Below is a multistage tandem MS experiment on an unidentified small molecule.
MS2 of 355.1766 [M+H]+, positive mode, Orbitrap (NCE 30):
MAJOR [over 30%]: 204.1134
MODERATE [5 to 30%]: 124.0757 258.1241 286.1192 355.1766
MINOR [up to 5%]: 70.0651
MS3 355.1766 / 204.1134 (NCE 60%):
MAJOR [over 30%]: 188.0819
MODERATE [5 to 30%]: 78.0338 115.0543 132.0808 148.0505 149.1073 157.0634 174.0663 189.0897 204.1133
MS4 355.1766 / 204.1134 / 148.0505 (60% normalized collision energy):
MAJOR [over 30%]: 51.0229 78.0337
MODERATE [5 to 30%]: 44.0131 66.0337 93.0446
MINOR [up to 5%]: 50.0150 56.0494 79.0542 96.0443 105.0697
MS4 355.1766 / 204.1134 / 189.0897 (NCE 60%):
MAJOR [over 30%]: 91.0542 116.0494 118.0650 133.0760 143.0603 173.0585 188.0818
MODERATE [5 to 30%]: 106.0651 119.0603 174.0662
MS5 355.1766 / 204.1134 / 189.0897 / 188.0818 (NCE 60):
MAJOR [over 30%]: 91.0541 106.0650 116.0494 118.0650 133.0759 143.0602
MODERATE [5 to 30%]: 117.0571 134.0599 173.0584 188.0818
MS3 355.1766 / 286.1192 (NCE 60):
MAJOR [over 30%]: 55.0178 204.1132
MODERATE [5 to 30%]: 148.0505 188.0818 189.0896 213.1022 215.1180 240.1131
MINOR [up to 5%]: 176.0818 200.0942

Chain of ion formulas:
C19H23N4O3+, minus C8H9NO2 gives C11H14N3O+, minus C4H8 gives C7H6N3O+
C19H23N4O3+, minus C8H9NO2 gives C11H14N3O+, minus CH3 gives C10H11N3O+, minus H gives C10H10N3O+
C19H23N4O3+, minus C4H7N gives C15H16N3O3+
Top-ranked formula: C19H22N4O3. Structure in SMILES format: O=c1[nH]c2c(cc1-c1noc(C3CC(=O)N(C4CC4)C3)n1)CCCC2C.
